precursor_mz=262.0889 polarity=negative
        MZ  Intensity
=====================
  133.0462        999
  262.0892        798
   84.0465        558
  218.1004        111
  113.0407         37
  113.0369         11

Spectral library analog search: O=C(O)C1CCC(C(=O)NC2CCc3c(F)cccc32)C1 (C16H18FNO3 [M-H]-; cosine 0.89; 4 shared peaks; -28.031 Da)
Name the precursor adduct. [M-H]-
Which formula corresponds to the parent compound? C14H14FNO3
Mass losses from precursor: CO2 (carbon dioxide) to 218.1004
Propose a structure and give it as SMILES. O=C(O)C1CC1C(=O)NC1CCc2cc(F)ccc21
Instrument: Bruker timsTOF Pro 2
CE: stepped 20/40/60 eV
CCS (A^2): 168.9
